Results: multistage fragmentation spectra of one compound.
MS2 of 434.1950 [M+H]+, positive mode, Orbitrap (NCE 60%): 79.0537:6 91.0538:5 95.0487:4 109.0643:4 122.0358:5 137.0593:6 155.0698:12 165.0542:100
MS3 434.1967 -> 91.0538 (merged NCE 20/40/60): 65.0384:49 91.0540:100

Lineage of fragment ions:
C26H28NO5+ -(C19H21NO5)-> C7H7+
Q: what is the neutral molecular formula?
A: C26H27NO5
Q: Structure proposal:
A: COc1ccc(C(=O)N2CCc3cc(OC)c(OC)cc3C2c2ccccc2)cc1OC
